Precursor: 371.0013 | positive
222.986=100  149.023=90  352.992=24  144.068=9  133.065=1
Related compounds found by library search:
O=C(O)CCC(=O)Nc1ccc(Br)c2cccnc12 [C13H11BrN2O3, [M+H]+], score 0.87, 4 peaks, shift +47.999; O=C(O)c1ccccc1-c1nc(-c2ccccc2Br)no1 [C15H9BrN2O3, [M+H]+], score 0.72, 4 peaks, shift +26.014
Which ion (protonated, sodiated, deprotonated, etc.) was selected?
[M+H]+
Top-ranked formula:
C17H11BrN2O3
Losses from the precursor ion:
H2O (water) to 352.992
List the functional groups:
carboxylic acid, amide, benzene ring, pyridine, aryl bromide
What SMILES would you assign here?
O=C(O)c1ccccc1C(=O)Nc1ccc(Br)c2cccnc12
MS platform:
Orbitrap ID-X
Energy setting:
NCE 30%
